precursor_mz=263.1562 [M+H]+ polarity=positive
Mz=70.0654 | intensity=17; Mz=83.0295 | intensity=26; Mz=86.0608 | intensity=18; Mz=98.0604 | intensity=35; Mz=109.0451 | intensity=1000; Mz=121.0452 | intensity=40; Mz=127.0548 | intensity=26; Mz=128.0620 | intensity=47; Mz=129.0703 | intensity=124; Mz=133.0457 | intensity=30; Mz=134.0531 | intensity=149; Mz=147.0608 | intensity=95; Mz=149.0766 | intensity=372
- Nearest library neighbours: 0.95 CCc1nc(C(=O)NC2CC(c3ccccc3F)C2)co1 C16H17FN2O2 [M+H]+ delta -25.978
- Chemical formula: C15H19FN2O
- Marker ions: 109.0451 = fluorobenzyl
- 2D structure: NC(=O)C1CCN(CC2CC2c2ccc(F)cc2)C1
- MS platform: Bruker timsTOF Pro 2
- Which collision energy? 40 eV
- Collision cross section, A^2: 163.4
